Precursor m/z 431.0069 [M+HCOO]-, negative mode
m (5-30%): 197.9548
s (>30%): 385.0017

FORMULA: C18H15BrN2OS
FRAGMENTS: 385.0017 C18H14BrN2OS-
SMILES: Cc1nc(-c2ccccc2)sc1CNC(=O)c1cccc(Br)c1
INSTRUMENT: Orbitrap ID-X
COLLISION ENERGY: NCE 20%
